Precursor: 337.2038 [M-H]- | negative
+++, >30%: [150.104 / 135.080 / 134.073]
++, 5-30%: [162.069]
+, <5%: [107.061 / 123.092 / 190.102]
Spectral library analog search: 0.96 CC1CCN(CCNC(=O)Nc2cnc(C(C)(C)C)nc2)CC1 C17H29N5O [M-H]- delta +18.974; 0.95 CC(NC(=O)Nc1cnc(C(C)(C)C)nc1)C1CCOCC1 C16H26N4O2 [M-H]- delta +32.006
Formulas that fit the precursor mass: C20H26N4O (+1.2 ppm), C17H27FN4O2 (-2.2 ppm), C13H23FN10 (+5.8 ppm), C16H32ClFN2O2 (-7.6 ppm); 26 CHNOPSFCl formulas within 10 ppm
Identify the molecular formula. C20H26N4O
Fragment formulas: 162.069 C8H8N3O-; 150.104 C8H12N3-; 134.073 C7H8N3-
Molecular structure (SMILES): C1CCC(C(=O)Nc2cnc(C(C)(C)C)nc2)N1Cc1ccccc1
Instrument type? Bruker timsTOF Pro 2
CE: 60 eV
Collision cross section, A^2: 195.9
